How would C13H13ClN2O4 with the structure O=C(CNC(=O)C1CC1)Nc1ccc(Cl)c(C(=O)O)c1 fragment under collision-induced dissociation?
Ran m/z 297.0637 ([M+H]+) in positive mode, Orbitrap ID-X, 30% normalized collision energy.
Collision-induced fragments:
69.0336   100 C4H5O+
84.0810   2 C5H10N+
86.0966   2
98.0603   61 C5H8NO+
126.0554   30 C6H8NO2+
211.0282   4
236.9857   4
